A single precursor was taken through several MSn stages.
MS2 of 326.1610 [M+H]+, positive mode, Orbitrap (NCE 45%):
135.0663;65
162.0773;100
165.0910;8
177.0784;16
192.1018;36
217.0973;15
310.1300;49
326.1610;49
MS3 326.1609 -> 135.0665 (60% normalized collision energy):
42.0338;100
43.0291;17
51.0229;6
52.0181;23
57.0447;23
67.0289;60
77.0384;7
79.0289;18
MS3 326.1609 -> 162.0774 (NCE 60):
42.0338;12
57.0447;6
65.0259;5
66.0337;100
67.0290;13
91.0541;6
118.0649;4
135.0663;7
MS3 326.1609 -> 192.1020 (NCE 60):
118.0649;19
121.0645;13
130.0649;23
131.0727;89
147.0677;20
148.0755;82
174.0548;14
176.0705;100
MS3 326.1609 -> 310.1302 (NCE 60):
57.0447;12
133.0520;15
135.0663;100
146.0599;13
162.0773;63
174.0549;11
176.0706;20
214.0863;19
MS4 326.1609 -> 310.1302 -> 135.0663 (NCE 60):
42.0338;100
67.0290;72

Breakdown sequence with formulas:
C17H20N5O2+ -(C11H13NO2)-> C6H7N4+
C17H20N5O2+ -(C10H12O2)-> C7H8N5+
C17H20N5O2+ -(C6H6N4)-> C11H14NO2+
C17H20N5O2+ -(CH4)-> C16H16N5O2+ -(C10H9NO2)-> C6H7N4+
Formula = C17H19N5O2
Smiles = COc1cc2c(cc1OC)CN(c1ccc3nnc(C)n3n1)CC2
